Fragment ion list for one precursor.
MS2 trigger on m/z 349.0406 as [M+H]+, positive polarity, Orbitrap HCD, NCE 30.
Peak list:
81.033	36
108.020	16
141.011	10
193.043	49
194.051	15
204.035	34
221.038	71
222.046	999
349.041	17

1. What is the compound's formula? C16H13ClN2O3S
2. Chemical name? 5-[(2-chlorophenoxy)methyl]-N-(5-methyl-1,3-thiazol-2-yl)furan-2-carboxamide
3. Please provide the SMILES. Cc1cnc(NC(=O)c2ccc(COc3ccccc3Cl)o2)s1
